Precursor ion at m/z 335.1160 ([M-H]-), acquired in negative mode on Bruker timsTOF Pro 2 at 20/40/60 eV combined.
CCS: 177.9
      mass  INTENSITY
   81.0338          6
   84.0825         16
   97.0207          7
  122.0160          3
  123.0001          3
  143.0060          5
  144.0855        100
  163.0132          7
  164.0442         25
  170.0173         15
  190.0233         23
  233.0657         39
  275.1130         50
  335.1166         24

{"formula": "C13H19F3N4OS", "smiles": "C(n1cc(NC(=O)N2CCSC(C(C)C)C2)cn1)C(F)(F)F"}
